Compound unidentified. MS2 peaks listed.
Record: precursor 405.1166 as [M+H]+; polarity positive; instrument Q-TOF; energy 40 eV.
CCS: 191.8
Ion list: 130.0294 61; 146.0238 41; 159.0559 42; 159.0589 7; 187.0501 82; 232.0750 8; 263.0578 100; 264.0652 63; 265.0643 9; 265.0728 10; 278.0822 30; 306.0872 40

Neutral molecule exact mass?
404.1096
Which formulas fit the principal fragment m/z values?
306.0872 C17H12N3O3+, 187.0501 C10H7N2O2+, 146.0238 C8H4NO2+
Neutral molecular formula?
C19H15F3N4O3
From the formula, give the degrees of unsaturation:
13
Annotated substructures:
amide; benzene ring; trifluoromethyl
What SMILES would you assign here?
FC(F)(F)CNC(=O)c1ccccc1NC(=O)c1nn(C)c(=O)c2ccccc12
